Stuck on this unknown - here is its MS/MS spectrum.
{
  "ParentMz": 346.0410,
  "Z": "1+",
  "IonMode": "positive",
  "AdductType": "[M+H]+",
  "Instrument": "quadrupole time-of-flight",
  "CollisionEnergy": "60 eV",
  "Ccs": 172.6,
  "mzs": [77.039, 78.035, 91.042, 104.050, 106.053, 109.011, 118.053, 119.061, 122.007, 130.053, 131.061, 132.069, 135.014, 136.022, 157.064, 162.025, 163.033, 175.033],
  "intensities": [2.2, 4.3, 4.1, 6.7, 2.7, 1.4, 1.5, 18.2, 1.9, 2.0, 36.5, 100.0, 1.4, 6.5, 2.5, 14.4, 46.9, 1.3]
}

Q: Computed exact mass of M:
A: 345.0330
Q: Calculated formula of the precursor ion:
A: C12H11F3N5S2+
Q: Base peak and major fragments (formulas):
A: 163.033 C8H7N2S+, 131.061 C8H7N2+, 119.061 C7H7N2+
Q: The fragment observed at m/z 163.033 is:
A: C8H7N2S+
Q: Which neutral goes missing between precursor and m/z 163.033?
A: C4H4F3N3S
Q: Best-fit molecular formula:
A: C12H10F3N5S2
Q: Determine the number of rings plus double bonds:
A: 9
Q: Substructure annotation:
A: aniline nitrogen; thioether; pyridine; imidazole; trifluoromethyl
Q: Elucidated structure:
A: FC(F)(F)CNc1nnc(SCc2cccc3nccn23)s1
